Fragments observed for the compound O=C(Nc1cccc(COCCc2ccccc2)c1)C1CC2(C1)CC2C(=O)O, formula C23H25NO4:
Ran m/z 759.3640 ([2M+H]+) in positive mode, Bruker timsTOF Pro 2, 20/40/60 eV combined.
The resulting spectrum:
196.078:10 334.181:9 344.165:10 380.187:100
